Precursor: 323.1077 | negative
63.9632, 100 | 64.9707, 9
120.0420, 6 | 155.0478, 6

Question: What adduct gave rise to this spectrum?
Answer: [M-H]-
Question: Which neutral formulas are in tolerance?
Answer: C15H20N2O4S (+1.8 ppm), C12H18F6O3 (-3.2 ppm), C13H25O5PS (-3.3 ppm); 58 CHNOPSFCl formulas within 10 ppm
Question: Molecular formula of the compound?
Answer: C15H20N2O4S
Question: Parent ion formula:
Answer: C15H19N2O4S-
Question: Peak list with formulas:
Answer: 64.9707 HO2S-; 63.9632 O2S-
Question: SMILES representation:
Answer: O=C(c1cccc(CO)c1)N1CCC(S(=O)(=O)NC2CC2)C1
Question: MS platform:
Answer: Bruker timsTOF Pro 2
Question: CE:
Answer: 60 eV
Question: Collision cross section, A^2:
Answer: 169.2
